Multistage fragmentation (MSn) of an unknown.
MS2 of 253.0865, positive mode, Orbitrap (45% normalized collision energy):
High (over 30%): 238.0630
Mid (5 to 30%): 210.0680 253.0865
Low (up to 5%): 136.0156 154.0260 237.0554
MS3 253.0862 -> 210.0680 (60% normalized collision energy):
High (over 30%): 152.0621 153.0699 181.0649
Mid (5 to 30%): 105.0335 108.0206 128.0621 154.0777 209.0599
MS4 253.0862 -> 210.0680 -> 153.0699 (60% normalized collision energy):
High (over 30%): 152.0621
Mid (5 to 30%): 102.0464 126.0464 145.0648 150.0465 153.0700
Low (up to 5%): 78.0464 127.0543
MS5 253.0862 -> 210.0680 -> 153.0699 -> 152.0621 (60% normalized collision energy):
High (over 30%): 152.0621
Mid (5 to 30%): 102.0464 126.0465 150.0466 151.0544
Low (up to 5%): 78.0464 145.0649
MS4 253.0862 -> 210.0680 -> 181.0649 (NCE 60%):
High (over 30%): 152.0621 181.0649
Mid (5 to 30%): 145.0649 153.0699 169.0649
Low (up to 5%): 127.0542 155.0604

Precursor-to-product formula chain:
C16H13O3+ -(C2H3O)-> C14H10O2+ -(CHO)-> C13H9O+
ADDUCT	[M+H]+
FORMULA	C16H12O3
CLASS	O-methylated flavonoids
NAME	5-Methoxyflavone
SMILES	O=c1cc(-c2ccccc2)oc2cccc(OC)c12
